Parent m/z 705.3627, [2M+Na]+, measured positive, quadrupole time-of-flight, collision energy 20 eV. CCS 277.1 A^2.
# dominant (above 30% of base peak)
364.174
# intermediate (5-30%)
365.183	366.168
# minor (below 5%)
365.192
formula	C18H23N5O2
fragments	364.174 C18H23N5NaO2+
rdbe	10
